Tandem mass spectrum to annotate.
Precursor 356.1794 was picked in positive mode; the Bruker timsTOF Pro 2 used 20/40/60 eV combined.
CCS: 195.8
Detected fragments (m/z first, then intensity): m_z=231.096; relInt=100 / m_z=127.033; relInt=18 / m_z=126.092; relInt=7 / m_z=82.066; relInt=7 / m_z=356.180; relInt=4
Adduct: [M+H]+
Neutral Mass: 355.1718
Precursor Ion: C20H26N3OS+
Fragments: 231.096 C13H15N2S+, 127.033 C5H7N2S+, 126.092 C7H12NO+, 82.066 C5H8N+
Formula: C20H25N3OS
Rdbe: 10
Groups: amide, secondary amine, benzene ring, pyrrolidine, thiazole
Smiles: O=C(CCC1CCNC1)Nc1nc2c(s1)CC(c1ccccc1)CC2
